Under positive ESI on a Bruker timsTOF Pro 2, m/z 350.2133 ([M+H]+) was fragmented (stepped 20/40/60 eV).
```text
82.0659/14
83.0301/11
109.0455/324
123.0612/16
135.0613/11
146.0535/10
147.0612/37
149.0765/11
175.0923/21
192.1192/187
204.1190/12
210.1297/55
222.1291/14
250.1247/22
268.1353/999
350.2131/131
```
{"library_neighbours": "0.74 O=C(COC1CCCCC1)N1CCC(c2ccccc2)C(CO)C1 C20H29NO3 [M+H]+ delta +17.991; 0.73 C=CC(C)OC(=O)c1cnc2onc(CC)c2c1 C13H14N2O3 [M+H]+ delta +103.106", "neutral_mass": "349.2053", "candidate_formulas": "C20H28FNO3 (+2.0 ppm), C18H25F2N5 (-5.1 ppm), C18H27F4NO (+9.0 ppm); 23 CHNOPSFCl formulas within 10 ppm", "formula": "C20H28FNO3", "fragments": "268.1353 C14H19FNO3+, 192.1192 C12H15FN+, 109.0455 C7H6F+", "diagnostic_ions": "109.0455 = fluorobenzyl", "smiles": "O=C(COC1CCCCC1)N1CCC(CO)(Cc2ccc(F)cc2)C1"}
